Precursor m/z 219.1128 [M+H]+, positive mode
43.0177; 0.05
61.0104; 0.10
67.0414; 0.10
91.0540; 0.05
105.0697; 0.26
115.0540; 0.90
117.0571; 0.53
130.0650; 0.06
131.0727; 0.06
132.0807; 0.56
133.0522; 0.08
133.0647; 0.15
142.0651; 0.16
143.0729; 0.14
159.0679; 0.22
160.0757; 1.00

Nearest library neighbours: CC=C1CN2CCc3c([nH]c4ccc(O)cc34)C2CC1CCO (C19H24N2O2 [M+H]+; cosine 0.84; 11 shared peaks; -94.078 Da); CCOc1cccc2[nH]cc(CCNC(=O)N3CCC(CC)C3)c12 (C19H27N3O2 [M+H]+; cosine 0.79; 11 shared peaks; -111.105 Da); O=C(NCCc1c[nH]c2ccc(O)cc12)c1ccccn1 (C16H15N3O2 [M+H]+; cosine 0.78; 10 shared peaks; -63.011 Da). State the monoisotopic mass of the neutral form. 218.1055. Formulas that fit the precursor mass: C12H14N2O2 (0.0 ppm), C7H15ClN6 (+3.9 ppm). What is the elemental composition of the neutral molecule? C12H14N2O2. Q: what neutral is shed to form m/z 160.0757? C2H5NO. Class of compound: Hydroxyindoles. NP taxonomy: Alkaloids / Tryptophan alkaloids / Simple indole alkaloids. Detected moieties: amide; phenol; benzene ring; indole. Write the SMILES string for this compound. CC(=O)NCCc1c[nH]c2ccc(O)cc12. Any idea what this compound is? N-Acetyl-5-hydroxytryptamine. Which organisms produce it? Homo sapiens. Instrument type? Orbitrap ID-X. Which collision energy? NCE 60%.
